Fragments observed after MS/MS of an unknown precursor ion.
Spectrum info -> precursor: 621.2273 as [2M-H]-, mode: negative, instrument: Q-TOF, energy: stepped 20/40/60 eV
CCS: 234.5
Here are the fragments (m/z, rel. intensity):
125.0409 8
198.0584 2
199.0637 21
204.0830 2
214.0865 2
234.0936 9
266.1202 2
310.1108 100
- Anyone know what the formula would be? C15H18FNO5
- Output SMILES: COCC1(C(=O)O)CCN(C(=O)c2cccc(OC)c2F)C1
